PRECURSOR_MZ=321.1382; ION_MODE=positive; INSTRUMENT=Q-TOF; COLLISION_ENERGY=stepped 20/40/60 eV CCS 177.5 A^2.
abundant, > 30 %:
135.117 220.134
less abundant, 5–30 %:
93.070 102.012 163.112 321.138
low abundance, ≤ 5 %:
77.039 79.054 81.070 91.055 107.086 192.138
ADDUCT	[M+H]+
FORMULA	C15H20N4O2S
SMILES	O=C(CNC(=O)C12CC3CC(CC(C3)C1)C2)Nc1nncs1
NAME	2-[(adamantan-1-yl)formamido]-N-(1,3,4-thiadiazol-2-yl)acetamide
